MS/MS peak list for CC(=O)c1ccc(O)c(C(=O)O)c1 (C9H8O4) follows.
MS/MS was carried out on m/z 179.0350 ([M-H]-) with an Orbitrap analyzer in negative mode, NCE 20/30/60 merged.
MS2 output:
* 92.0263 = 34
* 93.0341 = 29
* 95.0134 = 6
* 108.0212 = 10
* 120.0212 = 5
* 135.0448 = 100
* 179.0347 = 49
